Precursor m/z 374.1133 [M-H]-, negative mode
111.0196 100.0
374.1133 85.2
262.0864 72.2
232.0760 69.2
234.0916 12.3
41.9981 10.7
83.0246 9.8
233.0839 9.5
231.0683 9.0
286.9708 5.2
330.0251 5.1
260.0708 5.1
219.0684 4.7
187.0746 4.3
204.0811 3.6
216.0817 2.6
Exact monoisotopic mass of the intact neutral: 375.1219. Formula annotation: C21H17N3O4. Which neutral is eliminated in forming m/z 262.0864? C4H4N2O2. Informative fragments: 41.9981 = cyanate. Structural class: Pyridoindoles. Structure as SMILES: O=C1NCC(=O)N2C1Cc1c([nH]c3ccccc13)C2c1ccc2c(c1)OCO2. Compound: Nortadalafil. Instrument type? Orbitrap ID-X. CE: NCE 20/30/60 merged.
